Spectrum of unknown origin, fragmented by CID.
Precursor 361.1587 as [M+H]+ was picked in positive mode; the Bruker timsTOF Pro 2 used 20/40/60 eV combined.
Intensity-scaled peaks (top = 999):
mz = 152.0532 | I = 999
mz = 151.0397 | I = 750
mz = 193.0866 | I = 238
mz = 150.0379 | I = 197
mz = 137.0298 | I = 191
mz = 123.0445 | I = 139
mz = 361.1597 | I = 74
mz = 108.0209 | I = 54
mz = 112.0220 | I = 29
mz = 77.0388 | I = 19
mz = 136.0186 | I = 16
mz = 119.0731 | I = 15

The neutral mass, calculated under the [M+H]+ assumption, is 361.1587 - 1.0073 = 360.1514 Da.
With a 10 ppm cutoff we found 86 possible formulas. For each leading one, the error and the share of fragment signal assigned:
C12H24N8OS2 -0.1 ppm, 83%
C16H25FN2O4S -1.3 ppm, 99%
C19H24N2O3S +1.8 ppm, 100%
C11H20N8O6 +2.3 ppm, 91%
C17H26F2N2S2 +2.4 ppm, 92%
C19H24N2O3S accounts for the largest share of fragment intensity and is selected (+1.8 ppm, RDBE 9).
Breaking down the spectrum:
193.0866 C11H13O3+, loss of C8H12N2S
152.0532 C8H10NS+, loss of C11H15NO3
151.0397 C8H7O3+, loss of C11H18N2S
150.0379 C8H8NS+, loss of C11H17NO3
137.0298 C7H7NS+, loss of C12H18NO3
123.0445 C7H7O2+, loss of C12H18N2OS
Substructure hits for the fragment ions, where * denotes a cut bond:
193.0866 *C(=O)c1ccc(OC(C)C)c(OC)c1
152.0532 *C(c1nc(C)cs1)C1CC1
151.0397 *Oc1ccc(C(*)=O)cc1OC
150.0379 *C(c1nc(C)cs1)C1CC1
The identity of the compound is COc1cc(C(=O)NC(c2nc(C)cs2)C2CC2)ccc1OC(C)C, formula C19H24N2O3S.
